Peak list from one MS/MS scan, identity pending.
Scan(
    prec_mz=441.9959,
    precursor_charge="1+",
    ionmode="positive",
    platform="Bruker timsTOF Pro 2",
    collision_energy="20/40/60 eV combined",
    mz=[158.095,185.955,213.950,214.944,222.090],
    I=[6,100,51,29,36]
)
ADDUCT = [M+H]+
FRAGMENTS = 185.955 C6H5BrNO+
FORMULA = C17H14BrClFN3O3
SMILES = c1(N2CC(NC(=O)Cn3cc(Br)ccc3=O)CC2=O)ccc(Cl)c(F)c1
NAME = 2-(5-bromo-2-oxo-1,2-dihydropyridin-1-yl)-N-[1-(4-chloro-3-fluorophenyl)-5-oxopyrrolidin-3-yl]acetamide
